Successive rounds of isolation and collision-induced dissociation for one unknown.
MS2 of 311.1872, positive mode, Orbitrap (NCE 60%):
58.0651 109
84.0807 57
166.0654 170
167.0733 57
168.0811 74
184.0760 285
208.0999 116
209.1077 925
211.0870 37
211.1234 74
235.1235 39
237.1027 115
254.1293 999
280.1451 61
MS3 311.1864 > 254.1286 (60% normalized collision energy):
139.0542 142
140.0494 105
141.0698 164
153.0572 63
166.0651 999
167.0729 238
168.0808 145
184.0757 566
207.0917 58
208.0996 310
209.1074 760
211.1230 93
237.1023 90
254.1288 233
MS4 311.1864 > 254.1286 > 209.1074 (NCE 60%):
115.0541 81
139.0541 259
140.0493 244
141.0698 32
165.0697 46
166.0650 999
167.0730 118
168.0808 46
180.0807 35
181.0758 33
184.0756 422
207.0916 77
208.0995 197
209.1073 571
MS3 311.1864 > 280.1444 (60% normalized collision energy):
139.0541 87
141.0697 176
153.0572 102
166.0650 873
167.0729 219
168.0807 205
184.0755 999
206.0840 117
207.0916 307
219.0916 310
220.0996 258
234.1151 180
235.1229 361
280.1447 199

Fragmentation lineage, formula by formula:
C18H23N4O+ -(C3H7N)-> C15H16N3O+ -(CH3NO)-> C14H13N2+
C18H23N4O+ -(CH5N)-> C17H18N3O+
By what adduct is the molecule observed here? [M+H]+. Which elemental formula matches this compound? C18H22N4O. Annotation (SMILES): Cc1ccccc1-c1cc(N2CCN(C)CC2)ncc1C(N)=O.
